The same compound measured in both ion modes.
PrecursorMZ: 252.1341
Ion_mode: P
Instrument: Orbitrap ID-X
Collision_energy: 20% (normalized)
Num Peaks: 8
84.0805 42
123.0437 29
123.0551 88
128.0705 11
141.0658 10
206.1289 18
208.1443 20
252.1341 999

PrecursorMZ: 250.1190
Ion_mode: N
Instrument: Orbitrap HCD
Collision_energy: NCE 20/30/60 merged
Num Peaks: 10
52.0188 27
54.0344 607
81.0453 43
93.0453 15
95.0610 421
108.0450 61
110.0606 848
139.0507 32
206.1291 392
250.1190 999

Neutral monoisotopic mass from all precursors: 251.1268 from 252.1341 as [M+H]+; 251.1263 from 250.1190 as [M-H]-.
{"formula": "C12H17N3O3", "fragments": "from the [M+H]+ precursor, 123.0551 C6H7N2O+, 84.0805 C5H10N+", "smiles": "OC(=O)C1CCCCN1C(=O)c1cc(C)nn1C"}
